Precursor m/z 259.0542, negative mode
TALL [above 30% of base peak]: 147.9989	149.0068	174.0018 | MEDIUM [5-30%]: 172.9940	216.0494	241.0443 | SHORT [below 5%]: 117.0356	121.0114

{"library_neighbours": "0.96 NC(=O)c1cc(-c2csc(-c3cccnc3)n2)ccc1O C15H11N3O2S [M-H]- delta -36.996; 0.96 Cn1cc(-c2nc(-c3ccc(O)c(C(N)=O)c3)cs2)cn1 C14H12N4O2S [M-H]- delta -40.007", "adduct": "[M-H]-", "neutral_mass": "260.0619", "candidate_formulas": "C13H12N2O2S (-1.8 ppm), C10H10F2N2O4 (+2.4 ppm), C11H6F2N6 (-2.8 ppm), C6H17N2O5PS (+7.3 ppm); 36 CHNOPSFCl formulas within 10 ppm", "formula": "C13H12N2O2S", "fragments": "241.0443 C13H9N2OS-, 174.0018 C9H4NOS-, 172.9940 C9H3NOS-", "groups": "amide, phenol, benzene ring, thiazole", "smiles": "NC(=O)c1cc(-c2csc(C3CC3)n2)ccc1O", "instrument": "Bruker timsTOF Pro 2", "collision_energy": "40 eV", "ccs": "163.0"}
